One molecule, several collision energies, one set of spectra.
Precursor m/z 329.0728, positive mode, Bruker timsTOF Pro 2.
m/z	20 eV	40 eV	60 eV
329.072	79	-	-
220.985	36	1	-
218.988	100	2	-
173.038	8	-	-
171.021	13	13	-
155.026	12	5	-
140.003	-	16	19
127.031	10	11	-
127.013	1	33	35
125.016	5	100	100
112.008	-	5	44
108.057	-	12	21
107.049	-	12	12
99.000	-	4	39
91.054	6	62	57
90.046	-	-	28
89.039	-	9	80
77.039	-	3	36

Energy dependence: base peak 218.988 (C8H8ClO3S+) at low CE -> 125.016 (C7H6Cl+) at high CE.
adduct: [M+H]+
fragments: 218.988 C8H8ClO3S+, 155.026 C8H8ClO+, 140.003 C7H5ClO+, 127.031 C7H8Cl+, 125.016 C7H6Cl+, 107.049 C7H7O+, 91.054 C7H7+, 89.039 C7H5+
formula: C14H17ClN2O3S
smiles: COc1cc(C)c(Cl)cc1S(=O)(=O)n1ccnc1C(C)C
